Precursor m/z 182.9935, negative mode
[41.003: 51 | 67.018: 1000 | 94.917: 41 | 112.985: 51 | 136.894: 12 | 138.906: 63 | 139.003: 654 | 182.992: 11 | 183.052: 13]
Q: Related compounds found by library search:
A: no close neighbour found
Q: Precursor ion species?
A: [M-H]-
Q: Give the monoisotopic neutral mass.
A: 184.0008
Q: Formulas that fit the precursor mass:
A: C7H4O6 (-0.1 ppm), C5H6F2O3S (+1.1 ppm), C5H4ClF3N2 (-4.0 ppm), C8H8OS2 (-4.8 ppm)
Q: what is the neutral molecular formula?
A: C7H4O6
Q: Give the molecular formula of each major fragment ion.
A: 139.003 C6H3O4-, 67.018 C4H3O-
Q: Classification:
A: Pyrans / Pyranones and derivatives
Q: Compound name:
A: Chelidonic acid
Q: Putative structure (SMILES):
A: O=C(O)c1cc(=O)cc(C(=O)O)o1
Q: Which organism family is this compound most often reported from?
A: Papaveraceae
Q: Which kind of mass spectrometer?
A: Orbitrap ID-X
Q: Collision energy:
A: NCE 15%
